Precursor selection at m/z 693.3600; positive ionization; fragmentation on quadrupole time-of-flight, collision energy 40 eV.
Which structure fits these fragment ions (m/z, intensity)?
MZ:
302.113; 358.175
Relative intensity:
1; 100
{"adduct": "[2M+Na]+", "formula": "C17H25N3O4", "precursor_ion": "C34H50N6NaO8+", "smiles": "COCC1(C(N)=O)CCCN1C(=O)c1cccnc1OCC(C)C"}
